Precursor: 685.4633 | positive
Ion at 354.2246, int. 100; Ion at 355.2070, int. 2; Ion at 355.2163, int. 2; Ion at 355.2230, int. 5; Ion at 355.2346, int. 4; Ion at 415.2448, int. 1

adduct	[2M+Na]+
neutral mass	331.2372
formula	C18H29N5O
rdbe	7
instrument	Bruker timsTOF Pro 2
collision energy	40 eV
ccs	270.3
